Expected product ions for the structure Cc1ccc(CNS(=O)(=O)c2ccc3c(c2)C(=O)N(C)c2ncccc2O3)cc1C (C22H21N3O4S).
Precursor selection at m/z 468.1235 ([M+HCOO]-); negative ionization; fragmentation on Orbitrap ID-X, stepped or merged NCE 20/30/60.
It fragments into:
Major (above 30% of base peak) at m/z 64.9698, 147.0561, 225.0671, 422.1181.
Moderate (5-30%) at m/z 63.9619, 239.0703.
Minor (below 5%) at m/z 198.0664, 289.0290.
